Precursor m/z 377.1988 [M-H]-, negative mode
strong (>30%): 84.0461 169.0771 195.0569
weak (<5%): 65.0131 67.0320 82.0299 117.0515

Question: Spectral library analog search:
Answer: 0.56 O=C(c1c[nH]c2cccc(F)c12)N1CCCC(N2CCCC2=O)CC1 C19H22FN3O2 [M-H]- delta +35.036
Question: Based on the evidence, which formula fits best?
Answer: C22H26N4O2
Question: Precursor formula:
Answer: C22H25N4O2-
Question: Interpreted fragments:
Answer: 195.0569 C12H7N2O-; 169.0771 C11H9N2-; 84.0461 C4H6NO-
Question: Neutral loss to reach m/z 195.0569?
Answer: C10H18N2O
Question: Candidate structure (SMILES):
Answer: O=C(Nc1ccnc(-c2ccccc2)c1)N1CCCC(N2CCCC2=O)CC1
Question: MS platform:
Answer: Bruker timsTOF Pro 2
Question: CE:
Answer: 60 eV
Question: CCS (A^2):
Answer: 200.3
